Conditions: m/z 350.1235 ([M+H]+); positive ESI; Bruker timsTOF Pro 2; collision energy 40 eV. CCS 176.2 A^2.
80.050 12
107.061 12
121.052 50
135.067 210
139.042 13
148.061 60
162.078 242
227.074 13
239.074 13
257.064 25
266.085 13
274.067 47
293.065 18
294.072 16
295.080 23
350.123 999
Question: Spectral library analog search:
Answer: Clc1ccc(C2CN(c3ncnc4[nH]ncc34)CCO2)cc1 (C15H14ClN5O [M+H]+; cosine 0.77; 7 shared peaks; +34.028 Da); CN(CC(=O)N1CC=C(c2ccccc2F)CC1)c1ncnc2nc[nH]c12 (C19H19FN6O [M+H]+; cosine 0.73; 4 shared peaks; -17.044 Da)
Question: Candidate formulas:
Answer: C15H19ClF3N3O (-1.9 ppm), C16H14F3N5O (+3.4 ppm), C13H27Cl2FNO2P (+6.2 ppm); 77 CHNOPSFCl formulas within 10 ppm
Question: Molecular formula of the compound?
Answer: C16H14F3N5O
Question: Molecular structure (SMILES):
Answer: N1(c2ncnc3[nH]ncc23)CCOC(c2ccccc2C(F)(F)F)C1
